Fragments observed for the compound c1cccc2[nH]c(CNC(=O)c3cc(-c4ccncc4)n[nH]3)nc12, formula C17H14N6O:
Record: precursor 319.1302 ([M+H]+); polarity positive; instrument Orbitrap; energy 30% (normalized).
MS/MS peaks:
131.0603 | 100 / 319.1303 | 33 / 148.0869 | 16 / 190.0612 | 9 / 189.0773 | 6 / 70.0650 | 3 / 172.0506 | 2 / 201.0634 | 2
